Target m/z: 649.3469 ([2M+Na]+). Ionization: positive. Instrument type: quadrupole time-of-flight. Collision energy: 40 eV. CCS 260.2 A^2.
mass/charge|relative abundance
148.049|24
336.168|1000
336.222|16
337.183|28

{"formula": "C18H23N3O2", "precursor_ion": "C36H46N6NaO4+", "smiles": "CC(C)c1ccc(C(C)CC(=O)Nc2ccn(C)c(=O)n2)cc1"}
